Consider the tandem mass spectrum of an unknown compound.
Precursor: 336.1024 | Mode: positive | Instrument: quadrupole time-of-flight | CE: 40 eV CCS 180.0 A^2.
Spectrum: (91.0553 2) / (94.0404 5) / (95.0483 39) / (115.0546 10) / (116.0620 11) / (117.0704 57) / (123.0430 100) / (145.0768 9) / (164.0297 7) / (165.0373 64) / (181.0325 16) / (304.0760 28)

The [M+H]+ assignment implies a neutral mass of 336.1024 - 1.0073 = 335.0951 Da.
Taking C15H17N3O4S from the 79 candidates at 10 ppm (+3.4 ppm error, RDBE 9).
Taking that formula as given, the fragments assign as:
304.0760 C14H14N3O3S+, loss of methanol (CH4O)
181.0325 C9H9O2S+, loss of C6H9N3O2
165.0373 C9H9OS+, loss of C6H9N3O3
117.0704 C9H9+, loss of C6H9N3O4S
116.0620 C9H8+, loss of C6H10N3O4S
The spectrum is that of methyl 5-(2,3-dihydro-1H-indene-5-sulfonamido)-1-methyl-1H-pyrazole-3-carboxylate, C15H17N3O4S, SMILES COC(=O)c1cc(NS(=O)(=O)c2ccc3c(c2)CCC3)n(C)n1.
